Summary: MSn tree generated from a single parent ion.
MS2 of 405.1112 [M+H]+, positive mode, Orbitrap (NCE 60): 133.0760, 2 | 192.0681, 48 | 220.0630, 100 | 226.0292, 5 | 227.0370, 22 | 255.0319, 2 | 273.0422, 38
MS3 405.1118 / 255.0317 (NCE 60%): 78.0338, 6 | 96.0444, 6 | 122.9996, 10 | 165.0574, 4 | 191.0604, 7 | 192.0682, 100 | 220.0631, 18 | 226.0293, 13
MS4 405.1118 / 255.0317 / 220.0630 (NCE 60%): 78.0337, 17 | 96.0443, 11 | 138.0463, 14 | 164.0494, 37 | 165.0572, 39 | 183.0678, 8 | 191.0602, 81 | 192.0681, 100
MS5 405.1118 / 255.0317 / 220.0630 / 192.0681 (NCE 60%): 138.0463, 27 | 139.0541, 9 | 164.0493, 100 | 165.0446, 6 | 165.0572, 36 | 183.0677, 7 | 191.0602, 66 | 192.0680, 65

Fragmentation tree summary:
C22H18ClN4O2+, minus C8H10N2O gives C14H8ClN2O+, minus Cl gives C14H8N2O+, minus CO gives C13H8N2+
formula	C22H17ClN4O2
name	3-(4-CHLOROPHENYL)-N-(4-ACETAMIDOPHENYL)IMIDAZO[1,2-A]PYRIDINE-2-CARBOXAMIDE
smiles	CC(=O)Nc1ccc(NC(=O)c2nc3ccccn3c2-c2ccc(Cl)cc2)cc1
